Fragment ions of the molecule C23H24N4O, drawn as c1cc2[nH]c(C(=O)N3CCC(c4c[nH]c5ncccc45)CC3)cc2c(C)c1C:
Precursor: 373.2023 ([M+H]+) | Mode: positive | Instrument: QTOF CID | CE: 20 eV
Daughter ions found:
172.0765 50 C11H10NO+
183.0923 2 C12H11N2+
200.0827 11 C11H10N3O+
202.1347 17 C12H16N3+
228.1139 50 C13H14N3O+
373.2034 100 C23H25N4O+
